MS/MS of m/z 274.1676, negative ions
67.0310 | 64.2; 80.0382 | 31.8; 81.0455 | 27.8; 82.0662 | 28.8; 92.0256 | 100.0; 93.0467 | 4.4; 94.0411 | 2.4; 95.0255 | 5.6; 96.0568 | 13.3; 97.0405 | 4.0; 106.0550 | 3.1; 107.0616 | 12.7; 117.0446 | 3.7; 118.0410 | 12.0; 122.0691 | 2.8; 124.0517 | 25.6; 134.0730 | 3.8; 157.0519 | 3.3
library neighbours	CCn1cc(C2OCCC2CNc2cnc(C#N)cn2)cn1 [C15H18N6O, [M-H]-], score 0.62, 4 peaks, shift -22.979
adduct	[M-H]-
formula	C14H21N5O
fragments	82.0662 C5H8N-; 80.0382 C4H4N2-; 67.0310 C3H3N2-
rdbe	7
smiles	CC(C)n1nccc1C1OCCC1NCc1ncc[nH]1
instrument	Bruker timsTOF Pro 2
collision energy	60 eV
ccs	162.9
